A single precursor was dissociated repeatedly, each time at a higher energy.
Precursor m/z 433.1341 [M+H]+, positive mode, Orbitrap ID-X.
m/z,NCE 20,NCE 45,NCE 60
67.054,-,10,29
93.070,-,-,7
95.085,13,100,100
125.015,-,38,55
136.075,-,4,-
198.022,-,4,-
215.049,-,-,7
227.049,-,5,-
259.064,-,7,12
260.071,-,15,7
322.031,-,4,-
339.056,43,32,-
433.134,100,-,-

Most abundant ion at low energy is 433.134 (C22H26ClN2O3S+); at high energy it is 95.085 (C7H11+).
fragments	339.056 C15H16ClN2O3S+; 259.064 C14H12ClN2O+; 125.015 C7H6Cl+; 95.085 C7H11+; 67.054 C5H7+
formula	C22H25ClN2O3S
smiles	CS(=O)(=O)N(Cc1ccccc1Cl)c1ccc(C(=O)NC2CC3CCC2C3)cc1
